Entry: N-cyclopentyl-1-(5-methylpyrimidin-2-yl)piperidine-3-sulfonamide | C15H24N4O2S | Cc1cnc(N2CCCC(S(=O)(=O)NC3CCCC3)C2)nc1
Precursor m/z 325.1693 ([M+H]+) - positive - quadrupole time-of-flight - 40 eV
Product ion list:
93.045 (0.02) [C5H5N2+] 122.072 (0.25) [C6H8N3+] 148.088 (0.54) [C8H10N3+] 176.119 (1.00) [C10H14N3+]
